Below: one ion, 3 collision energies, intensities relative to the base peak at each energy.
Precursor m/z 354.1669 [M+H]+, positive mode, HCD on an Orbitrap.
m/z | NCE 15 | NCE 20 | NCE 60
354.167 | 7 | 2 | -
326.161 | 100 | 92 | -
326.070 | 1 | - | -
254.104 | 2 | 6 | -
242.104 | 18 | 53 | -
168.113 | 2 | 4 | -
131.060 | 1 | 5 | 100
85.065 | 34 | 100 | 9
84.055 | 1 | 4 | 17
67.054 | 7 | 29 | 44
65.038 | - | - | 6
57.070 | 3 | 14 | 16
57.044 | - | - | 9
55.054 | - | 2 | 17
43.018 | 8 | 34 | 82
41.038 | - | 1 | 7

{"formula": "C17H19N7O2", "smiles": "O=C(Cc1ccc(-n2cnnn2)cc1)Nc1cnn(CC2CCCO2)c1"}
